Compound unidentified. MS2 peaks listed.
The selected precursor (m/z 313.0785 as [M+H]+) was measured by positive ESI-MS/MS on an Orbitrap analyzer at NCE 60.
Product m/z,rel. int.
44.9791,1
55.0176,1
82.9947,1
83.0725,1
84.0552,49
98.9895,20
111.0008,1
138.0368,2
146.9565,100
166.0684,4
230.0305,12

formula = C12H16N4O2S2
smiles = Cn1cnnc1C1CCCCN1S(=O)(=O)c1cccs1
name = 2-(4-METHYL-4H-1,2,4-TRIAZOL-3-YL)-1-(THIOPHENE-2-SULFONYL)PIPERIDINE
